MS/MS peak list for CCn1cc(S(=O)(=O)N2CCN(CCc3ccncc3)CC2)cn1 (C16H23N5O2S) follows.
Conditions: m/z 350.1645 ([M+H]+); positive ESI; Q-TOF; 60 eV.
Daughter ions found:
strong (>30%): 81.045 [C4H5N2+] 97.077 [C5H9N2+] 109.077 [C6H9N2+] 159.023
medium (5-30%): 68.050 [C4H6N+] 70.066 [C4H8N+] 83.061 [C4H7N2+] 99.092 [C5H11N2+]
Ion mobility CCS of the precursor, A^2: 180.6
